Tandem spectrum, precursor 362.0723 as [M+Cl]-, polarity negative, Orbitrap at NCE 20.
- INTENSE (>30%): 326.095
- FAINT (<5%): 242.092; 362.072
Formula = C17H17N3O2S
Fragments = 326.095 C17H16N3O2S-
Neutral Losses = ClH (hydrogen chloride) to 326.095
Groups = amide, benzene ring, indole, thiophene
Smiles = O=C(NCCCNC(=O)c1cccs1)c1cc2ccccc2[nH]1
